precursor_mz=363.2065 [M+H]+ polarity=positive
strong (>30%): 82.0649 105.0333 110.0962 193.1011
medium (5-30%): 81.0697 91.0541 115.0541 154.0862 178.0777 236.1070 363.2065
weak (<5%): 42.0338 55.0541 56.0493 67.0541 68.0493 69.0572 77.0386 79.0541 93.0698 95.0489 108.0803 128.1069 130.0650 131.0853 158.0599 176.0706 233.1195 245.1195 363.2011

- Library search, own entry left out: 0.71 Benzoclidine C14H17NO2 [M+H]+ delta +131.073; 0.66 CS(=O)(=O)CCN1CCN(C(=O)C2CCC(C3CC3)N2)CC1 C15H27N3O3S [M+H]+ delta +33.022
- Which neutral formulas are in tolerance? C23H26N2O2 (-0.6 ppm), C20H30ClF3 (+1.1 ppm), C15H28ClFN6O (-1.4 ppm), C18H27ClN6 (+1.8 ppm); 21 CHNOPSFCl formulas within 5 ppm
- Write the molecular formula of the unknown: C23H26N2O2
- Annotated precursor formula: C23H27N2O2+
- Which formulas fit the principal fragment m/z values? 236.1070 C16H14NO+; 193.1011 C15H13+; 178.0777 C14H10+; 115.0541 C9H7+; 110.0962 C7H12N+; 91.0541 C7H7+; 82.0649 C5H8N+; 81.0697 C6H9+
- What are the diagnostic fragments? 91.0541 = benzyl/tropylium
- Any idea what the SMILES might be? O=C(OC1CN2CCC1CC2)N1CCc2ccccc2C1c1ccccc1
- Substance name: Solifenacin
- Instrument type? Orbitrap ID-X
- CE: 45% (normalized)
